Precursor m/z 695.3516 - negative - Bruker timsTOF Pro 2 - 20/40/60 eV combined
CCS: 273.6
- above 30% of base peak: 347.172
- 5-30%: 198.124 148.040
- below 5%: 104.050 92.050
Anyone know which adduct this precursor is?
[2M-H]-
Proposed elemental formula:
C17H24N4O4
Formula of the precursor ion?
C34H47N8O8-
Product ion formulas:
347.172 C17H23N4O4-; 198.124 C9H16N3O2-; 148.040 C8H6NO2-; 104.050 C7H6N-; 92.050 C6H6N-
Number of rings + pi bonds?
8
Structural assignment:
n1ccc(CC(NC(=O)C2CCN(C(=O)N(C)C)CC2)C(=O)O)cc1
